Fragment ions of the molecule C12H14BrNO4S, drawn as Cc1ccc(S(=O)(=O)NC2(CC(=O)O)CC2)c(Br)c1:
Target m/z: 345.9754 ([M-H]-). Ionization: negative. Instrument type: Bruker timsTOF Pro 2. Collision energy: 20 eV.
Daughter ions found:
m/z;Relative intensity;label
78.9187;100;Br-
182.9829;6;
182.9975;3;
222.0594;40;C11H12NO2S-
301.9828;3;C11H13BrNO2S-
345.9762;6;C12H13BrNO4S-
Collision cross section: 228.5
